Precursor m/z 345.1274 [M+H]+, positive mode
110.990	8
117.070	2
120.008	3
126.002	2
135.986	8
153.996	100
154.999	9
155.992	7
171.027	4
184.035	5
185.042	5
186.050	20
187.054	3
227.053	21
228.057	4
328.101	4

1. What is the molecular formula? C18H20N2O3S
2. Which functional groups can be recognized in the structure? amide; benzene ring; morpholine; thiophene
3. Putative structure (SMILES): Cc1ccccc1C1CN(C(=O)c2cc(C(N)=O)cs2)C(C)CO1
4. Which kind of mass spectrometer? Bruker timsTOF Pro 2
5. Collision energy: 40 eV
6. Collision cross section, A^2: 174.7
